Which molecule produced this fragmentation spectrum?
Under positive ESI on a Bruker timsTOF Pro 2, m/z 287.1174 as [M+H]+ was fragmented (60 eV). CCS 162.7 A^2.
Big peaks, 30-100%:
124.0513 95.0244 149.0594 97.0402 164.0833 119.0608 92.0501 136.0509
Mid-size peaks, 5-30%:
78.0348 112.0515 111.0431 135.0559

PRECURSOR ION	C11H19N4O3S+
FORMULA	C11H18N4O3S
RDBE	5
NAME	1-[3-(propan-2-yloxy)pyrazin-2-yl]pyrrolidine-3-sulfonamide
SMILES	CC(C)Oc1nccnc1N1CCC(S(N)(=O)=O)C1
